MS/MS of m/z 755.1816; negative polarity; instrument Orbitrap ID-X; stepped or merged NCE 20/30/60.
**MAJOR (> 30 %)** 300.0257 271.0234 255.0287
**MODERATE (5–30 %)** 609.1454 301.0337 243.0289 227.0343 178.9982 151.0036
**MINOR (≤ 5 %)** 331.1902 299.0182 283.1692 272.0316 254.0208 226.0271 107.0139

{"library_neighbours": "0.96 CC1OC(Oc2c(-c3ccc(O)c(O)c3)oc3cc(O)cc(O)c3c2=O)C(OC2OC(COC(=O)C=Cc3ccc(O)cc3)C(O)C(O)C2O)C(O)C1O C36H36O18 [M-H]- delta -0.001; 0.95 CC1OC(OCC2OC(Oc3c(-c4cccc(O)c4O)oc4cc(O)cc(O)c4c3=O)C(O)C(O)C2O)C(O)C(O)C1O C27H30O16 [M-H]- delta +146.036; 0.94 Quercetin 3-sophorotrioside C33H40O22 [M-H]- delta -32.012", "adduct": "[M-H]-", "formula": "C36H36O18", "class": "Flavonoids / Flavonoid glycosides", "smiles": "c12cc(O)cc(O)c1c(=O)c(OC1OC(COC3OC(C)C(O)C(O)C3O)C(OC(=O)C=Cc3ccc(O)cc3)C(O)C1O)c(-c1ccc(O)c(O)c1)o2", "name": "Variabiloside E", "main_family": "Rubiaceae"}
